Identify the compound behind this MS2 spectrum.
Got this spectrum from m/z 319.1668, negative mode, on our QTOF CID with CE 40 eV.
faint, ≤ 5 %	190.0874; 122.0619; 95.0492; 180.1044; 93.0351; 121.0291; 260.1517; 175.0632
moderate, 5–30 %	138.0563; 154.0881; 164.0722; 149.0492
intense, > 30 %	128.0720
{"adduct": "[M-H]-", "formula": "C17H24N2O4", "smiles": "C(=O)(NC1CC(N(CC(=O)O)CC2CC2)C1)c1cc(C)oc1C", "name": "2-[(cyclopropylmethyl)[3-(2,5-dimethylfuran-3-amido)cyclobutyl]amino]acetic acid"}
